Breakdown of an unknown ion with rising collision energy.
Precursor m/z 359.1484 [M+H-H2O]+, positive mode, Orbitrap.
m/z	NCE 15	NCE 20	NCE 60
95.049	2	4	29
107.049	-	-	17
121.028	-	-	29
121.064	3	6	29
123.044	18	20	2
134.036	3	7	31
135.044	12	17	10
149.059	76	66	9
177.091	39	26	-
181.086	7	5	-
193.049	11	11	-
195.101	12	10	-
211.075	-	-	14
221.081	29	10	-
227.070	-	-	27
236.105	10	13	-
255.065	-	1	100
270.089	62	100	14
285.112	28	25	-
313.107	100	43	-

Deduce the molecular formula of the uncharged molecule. C20H24O7. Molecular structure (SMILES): CCOC(=O)C(Oc1ccccc1OC)C(O)c1ccc(OC)c(OC)c1.
